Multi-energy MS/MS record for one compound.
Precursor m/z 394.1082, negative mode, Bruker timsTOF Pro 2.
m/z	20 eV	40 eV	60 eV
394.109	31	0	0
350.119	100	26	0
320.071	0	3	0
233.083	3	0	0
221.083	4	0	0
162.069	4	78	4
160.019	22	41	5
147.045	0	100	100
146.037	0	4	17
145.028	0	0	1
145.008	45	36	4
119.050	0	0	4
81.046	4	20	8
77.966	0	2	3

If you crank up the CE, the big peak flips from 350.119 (C16H20N3O4S-) to 147.045 (C9H7O2-).
adduct	[M-H]-
fragments	350.119 C16H20N3O4S-; 160.019 C4H6N3O2S-; 147.045 C9H7O2-; 145.008 C4H5N2O2S-; 81.046 C4H5N2-
formula	C17H21N3O6S
smiles	COc1cc2c(cc1OC)C(CC(=O)O)N(S(=O)(=O)c1ccnn1C)CC2
